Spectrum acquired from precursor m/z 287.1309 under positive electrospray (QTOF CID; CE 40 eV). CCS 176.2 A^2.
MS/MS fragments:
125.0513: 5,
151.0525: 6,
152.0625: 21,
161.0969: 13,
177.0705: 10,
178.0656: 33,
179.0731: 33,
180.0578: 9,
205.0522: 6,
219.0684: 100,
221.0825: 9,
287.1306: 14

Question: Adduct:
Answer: [M+H]+
Question: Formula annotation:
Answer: C15H15FN4O
Question: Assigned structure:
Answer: O=C(CC1C=CCC1)Nc1ccc(-n2cncn2)c(F)c1
Question: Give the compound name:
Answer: 2-(cyclopent-2-en-1-yl)-N-[3-fluoro-4-(1H-1,2,4-triazol-1-yl)phenyl]acetamide
